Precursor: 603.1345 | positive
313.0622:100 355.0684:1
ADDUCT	[2M+Na]+
NEUTRAL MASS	290.0725
FORMULA	C14H14N2O3S
INSTRUMENT	Bruker timsTOF Pro 2
COLLISION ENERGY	stepped 20/40/60 eV
CCS	282.2
